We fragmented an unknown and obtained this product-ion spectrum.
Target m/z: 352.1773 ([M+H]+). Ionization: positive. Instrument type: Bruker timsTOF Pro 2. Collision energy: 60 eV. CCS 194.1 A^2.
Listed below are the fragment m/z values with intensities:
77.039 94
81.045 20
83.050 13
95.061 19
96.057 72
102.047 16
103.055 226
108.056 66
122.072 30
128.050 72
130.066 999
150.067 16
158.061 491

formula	C19H21N5O2
smiles	Cn1ccc2ccc(C(=O)NC3CCOCC3Nc3ccncn3)cc21
